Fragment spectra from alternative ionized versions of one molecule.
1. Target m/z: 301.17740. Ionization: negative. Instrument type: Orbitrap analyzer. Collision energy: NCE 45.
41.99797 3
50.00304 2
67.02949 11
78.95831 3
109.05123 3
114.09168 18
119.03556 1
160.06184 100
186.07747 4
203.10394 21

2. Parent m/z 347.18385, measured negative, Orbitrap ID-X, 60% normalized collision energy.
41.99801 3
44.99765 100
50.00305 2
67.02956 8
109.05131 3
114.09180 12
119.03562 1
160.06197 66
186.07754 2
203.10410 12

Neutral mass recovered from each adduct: 302.1847 from 301.17740 as [M-H]-; 302.1856 from 347.18385 as [M+HCOO]-.
formula	C15H22N6O
fragments	from the [M+HCOO]- precursor, 203.10410 C9H11N6-, 114.09180 C6H12NO-, 67.02956 C3H3N2-, 41.99801 CNO-
smiles	CCC(CC)C(=O)NCCNc1ccc(-n2cccn2)nn1
